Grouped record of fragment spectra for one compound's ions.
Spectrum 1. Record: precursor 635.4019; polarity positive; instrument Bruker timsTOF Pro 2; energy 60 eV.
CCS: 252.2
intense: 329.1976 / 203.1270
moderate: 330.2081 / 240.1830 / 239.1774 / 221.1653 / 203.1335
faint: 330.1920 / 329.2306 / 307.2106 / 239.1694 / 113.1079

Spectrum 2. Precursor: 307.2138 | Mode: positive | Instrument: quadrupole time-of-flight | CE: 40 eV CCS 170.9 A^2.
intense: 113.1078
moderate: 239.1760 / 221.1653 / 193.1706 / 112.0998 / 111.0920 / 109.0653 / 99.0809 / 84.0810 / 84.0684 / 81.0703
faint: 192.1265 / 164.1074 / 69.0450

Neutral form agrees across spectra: 306.2063 from 635.4019 as [2M+Na]+; 306.2065 from 307.2138 as [M+H]+.
Q: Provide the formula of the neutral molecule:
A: C16H26N4O2
Q: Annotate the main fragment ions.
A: from the [2M+Na]+ precursor, 221.1653 C13H21N2O+; 203.1270 C9H16N4Na+; 113.1079 C6H13N2+
Q: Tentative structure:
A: CCN1CCN(C(=O)C2(O)CCCCC2)CC1c1ncc[nH]1
